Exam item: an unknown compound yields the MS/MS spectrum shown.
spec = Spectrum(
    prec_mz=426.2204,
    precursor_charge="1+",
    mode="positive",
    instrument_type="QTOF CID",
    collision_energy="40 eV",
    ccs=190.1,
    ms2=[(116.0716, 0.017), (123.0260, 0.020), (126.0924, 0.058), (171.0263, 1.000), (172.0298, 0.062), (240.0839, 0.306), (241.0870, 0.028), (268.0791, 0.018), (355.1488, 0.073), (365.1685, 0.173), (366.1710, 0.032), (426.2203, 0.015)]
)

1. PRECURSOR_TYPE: [M+H]+
2. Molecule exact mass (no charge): 425.2126
3. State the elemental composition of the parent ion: C21H30F2N3O4+
4. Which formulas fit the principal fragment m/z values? 365.1685 C19H23F2N2O3+, 355.1488 C17H21F2N2O4+, 240.0839 C12H12F2NO2+, 171.0263 C8H5F2O2+, 126.0924 C7H12NO+
5. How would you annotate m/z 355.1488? C17H21F2N2O4+
6. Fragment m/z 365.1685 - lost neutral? C2H7NO
7. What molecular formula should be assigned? C21H29F2N3O4
8. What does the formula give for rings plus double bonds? 8
9. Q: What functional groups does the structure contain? amide; alcohol; tertiary amine; benzene ring; piperazine; pyrrolidine
10. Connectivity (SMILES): C(F)(F)Oc1ccccc1C(=O)N1CCCC1C(=O)N1CCN(CCO)C(C)(C)C1
